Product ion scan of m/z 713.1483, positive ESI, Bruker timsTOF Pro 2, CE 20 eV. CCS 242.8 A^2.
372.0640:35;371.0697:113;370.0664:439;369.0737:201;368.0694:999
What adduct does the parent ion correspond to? [2M+Na]+
Neutral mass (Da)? 345.0802
Predicted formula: C15H20ClNO4S
Precursor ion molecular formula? C30H40Cl2N2NaO8S2+
